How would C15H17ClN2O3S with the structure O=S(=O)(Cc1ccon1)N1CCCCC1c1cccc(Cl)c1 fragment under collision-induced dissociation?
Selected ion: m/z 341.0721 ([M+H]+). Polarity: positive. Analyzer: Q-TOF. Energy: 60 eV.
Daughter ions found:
high (>30%) at m/z 125.0158 [C7H6Cl+].
mid (5-30%) at m/z 82.0297 [C4H4NO+] 89.0393 [C7H5+] 115.0549 [C9H7+] 116.0625 [C9H8+] 128.0625 [C10H8+] 129.0703 [C10H9+] 143.0859 [C11H11+].
